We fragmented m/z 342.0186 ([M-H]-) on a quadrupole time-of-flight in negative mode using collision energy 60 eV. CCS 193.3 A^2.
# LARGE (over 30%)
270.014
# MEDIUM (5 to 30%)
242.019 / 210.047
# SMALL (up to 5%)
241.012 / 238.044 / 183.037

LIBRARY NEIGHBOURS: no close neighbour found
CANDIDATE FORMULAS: C16H10FN3OS2 (+2.8 ppm), C8H15ClN5O4PS (-3.5 ppm), C8H15Cl2F3N3O2P (+8.1 ppm), C10H6F5N3O5 (+9.1 ppm); 114 CHNOPSFCl formulas within 10 ppm
FORMULA: C16H10FN3OS2
SMILES: Cc1csc(-c2nc3cc(-c4ccc(F)cc4)sc3c(=O)[nH]2)n1
